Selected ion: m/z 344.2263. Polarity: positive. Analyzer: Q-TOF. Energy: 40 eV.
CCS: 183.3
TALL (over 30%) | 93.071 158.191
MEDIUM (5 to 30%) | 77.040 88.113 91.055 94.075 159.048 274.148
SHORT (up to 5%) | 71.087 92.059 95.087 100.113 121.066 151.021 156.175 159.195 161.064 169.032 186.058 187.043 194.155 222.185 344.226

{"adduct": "[M+H]+", "neutral_mass": "343.2181", "fragments": "274.148 C13H24NO3S+, 187.043 C8H11O3S+, 159.048 C7H11O2S+, 158.191 C10H24N+, 93.071 C7H9+, 91.055 C7H7+, 88.113 C5H14N+, 77.040 C6H5+", "formula": "C18H33NO3S", "groups": "amide", "smiles": "C12(CCS(=O)(=O)CC1)CC2C(=O)N(CC(C)(C)C)CC(C)(C)C"}
